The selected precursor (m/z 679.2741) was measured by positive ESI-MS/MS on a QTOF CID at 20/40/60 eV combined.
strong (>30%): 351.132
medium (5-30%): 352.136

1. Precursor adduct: [2M+Na]+
2. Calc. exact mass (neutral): 328.1423
3. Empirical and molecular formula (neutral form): C18H20N2O4
